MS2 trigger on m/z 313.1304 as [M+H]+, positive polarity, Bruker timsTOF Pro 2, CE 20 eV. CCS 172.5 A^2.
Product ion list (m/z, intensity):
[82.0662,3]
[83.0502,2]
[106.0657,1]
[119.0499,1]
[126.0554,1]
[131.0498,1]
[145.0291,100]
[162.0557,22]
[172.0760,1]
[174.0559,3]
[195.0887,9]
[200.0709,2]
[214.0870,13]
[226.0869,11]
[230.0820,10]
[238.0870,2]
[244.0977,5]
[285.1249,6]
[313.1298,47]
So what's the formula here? C16H16N4O3
m/z 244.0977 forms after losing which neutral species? C2H3N3
Which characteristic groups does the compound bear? amide; alcohol; benzene ring; pyrrolidine; furan
Molecular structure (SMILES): O=C(c1cc2ccccc2o1)N1CCC(O)(Cn2ccnn2)C1
